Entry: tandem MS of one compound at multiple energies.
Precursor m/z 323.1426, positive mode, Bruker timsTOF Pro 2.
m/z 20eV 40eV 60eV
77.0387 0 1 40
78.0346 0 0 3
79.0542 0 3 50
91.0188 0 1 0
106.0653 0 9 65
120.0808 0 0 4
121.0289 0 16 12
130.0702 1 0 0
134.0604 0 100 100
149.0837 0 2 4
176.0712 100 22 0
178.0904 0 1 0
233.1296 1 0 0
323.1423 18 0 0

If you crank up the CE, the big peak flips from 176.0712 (C10H10NO2+) to 134.0604 (C8H8NO+).
adduct	[M+H]+
fragments	176.0712 C10H10NO2+; 134.0604 C8H8NO+; 106.0653 C7H8N+; 79.0542 C6H7+; 77.0387 C6H5+
formula	C16H22N2O3S
smiles	O=C(c1ccc(N(C)C(C)=O)cc1)N1CC(C)S(=O)C(C)C1
